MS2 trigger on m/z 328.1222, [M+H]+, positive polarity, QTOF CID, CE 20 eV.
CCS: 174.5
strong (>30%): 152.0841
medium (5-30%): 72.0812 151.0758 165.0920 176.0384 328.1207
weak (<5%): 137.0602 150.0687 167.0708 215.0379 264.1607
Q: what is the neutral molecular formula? C15H21NO5S. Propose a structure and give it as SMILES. COc1cc(C)c(S(=O)(=O)CC(=O)N(C)C2CC2)cc1OC.
